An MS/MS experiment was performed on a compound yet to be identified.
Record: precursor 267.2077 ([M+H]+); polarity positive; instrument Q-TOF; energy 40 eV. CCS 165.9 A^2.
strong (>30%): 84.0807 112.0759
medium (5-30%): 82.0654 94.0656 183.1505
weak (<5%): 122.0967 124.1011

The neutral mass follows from [M+H]+ as 267.2077 - 1.0073 = 266.2004 Da.
There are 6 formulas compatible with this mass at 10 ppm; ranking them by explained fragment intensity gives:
C15H26N2O2 +3.7 ppm, 100%
C8H23FN8O +9.5 ppm, 27%
C10H24F2N6 -9.9 ppm, 24%
C8H26N8S +1.2 ppm, 22%
C10H27ClN6 +7.0 ppm, 0%
Since C15H26N2O2 explains more fragment intensity than any rival, it was chosen (+3.7 ppm, RDBE 4).
My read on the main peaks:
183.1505 C10H19N2O+, loss of C5H8O
124.1011 C7H12N2+, loss of C8H15O2
122.0967 C8H12N+, loss of C7H15NO2
112.0759 C6H10NO+, loss of C9H17NO
94.0656 C6H8N+, loss of C9H19NO2
84.0807 C5H10N+, loss of C10H17NO2; tetrahydropyridinium (piperidine type)
82.0654 C5H8N+, loss of C10H19NO2
Structural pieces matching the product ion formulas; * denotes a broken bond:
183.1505 *N1CCC(C(=O)NCC2CC2)CC1
84.0807 *C1CCN(*)CC1
82.0654 *C1CCN(*)CC1
Compound: N1(C(=O)C(C)(C)C)CCC(C(=O)NCC2CC2)CC1; Formula: C15H26N2O2
